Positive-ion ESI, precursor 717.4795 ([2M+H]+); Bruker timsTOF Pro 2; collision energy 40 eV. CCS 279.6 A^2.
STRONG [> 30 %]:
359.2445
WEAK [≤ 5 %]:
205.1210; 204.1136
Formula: C20H30N4O2
Smiles: O=C(NCC1CCOC2(CCC2)C1)Nc1ccc(N2CCCCC2)nc1
